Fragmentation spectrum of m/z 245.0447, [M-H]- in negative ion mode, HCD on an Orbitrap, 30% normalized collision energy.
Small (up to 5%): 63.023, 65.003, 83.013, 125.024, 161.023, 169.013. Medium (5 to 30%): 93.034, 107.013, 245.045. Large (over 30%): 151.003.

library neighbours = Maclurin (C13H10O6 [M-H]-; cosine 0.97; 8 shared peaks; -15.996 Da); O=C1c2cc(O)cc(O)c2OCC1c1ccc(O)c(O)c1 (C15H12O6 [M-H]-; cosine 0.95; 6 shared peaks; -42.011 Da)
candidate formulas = C7H11N4O4P (+0.8 ppm), C8H10F4O4 (+1.8 ppm), C14H11FOS (+2.1 ppm), C7H3FN10 (-2.6 ppm), C13H10O5 (-3.4 ppm); 11 CHNOPSFCl formulas within 5 ppm
formula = C13H10O5
class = Benzenoids > Benzene and substituted derivatives
name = iriflophenone
smiles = O=C(c1ccc(O)cc1)c1c(O)cc(O)cc1O
reported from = Iris potaninii, Iris domestica
